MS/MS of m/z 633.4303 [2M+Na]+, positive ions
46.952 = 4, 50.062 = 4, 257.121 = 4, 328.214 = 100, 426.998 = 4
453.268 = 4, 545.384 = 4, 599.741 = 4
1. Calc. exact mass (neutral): 305.2216
2. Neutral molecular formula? C16H27N5O
3. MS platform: Bruker timsTOF Pro 2
4. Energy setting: 40 eV
5. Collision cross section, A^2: 275.9
